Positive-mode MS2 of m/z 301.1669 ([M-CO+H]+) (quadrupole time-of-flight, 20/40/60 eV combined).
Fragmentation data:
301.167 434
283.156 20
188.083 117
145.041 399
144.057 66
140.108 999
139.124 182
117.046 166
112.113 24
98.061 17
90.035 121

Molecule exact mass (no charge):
328.1535
Empirical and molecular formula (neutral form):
C17H20N4O3
Write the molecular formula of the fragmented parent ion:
C16H21N4O2+
Inferred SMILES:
O=C(O)CCC1CCCN(C(=O)c2ccc(-n3cnnc3)cc2)C1
